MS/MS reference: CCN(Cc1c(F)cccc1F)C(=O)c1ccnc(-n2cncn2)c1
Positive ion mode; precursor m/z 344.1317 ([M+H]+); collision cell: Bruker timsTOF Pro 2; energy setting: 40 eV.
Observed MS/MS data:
**30-100%** 127.036 [C7H5F2+],317.122
**5-30%** 119.049,120.056,175.062 [C8H7N4O+]
**0-5%** 146.035,147.043,170.078 [C9H10F2N+],190.086,275.100 [C15H13F2N2O+],289.090,344.132 [C17H16F2N5O+]
